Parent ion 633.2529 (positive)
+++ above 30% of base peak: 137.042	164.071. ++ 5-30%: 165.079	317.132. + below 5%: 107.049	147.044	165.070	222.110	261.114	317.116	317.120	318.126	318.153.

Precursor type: [2M+H]+
Provide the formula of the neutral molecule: C17H17FN2O3
Precursor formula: C34H35F2N4O6+
What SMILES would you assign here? Cc1cc(C(=O)NCc2cccc(OCC(N)=O)c2)ccc1F
Which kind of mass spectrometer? Bruker timsTOF Pro 2
Which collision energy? 40 eV
Collision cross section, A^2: 239.0
